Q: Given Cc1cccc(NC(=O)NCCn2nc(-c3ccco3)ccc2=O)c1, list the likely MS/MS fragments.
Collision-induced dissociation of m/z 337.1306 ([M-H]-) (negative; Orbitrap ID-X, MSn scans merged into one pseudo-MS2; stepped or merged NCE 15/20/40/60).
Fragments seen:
tall [>30%]: 79.019 161.036 [C8H5N2O2-]
medium [5-30%]: 41.003 [C2HO-] 41.998 [CNO-] 44.998 51.024 [C4H3-] 105.035 [C7H5O-] 106.065 [C7H8N-] 123.045
short [<5%]: 77.040 [C6H5-] 149.071 [C8H9N2O-]
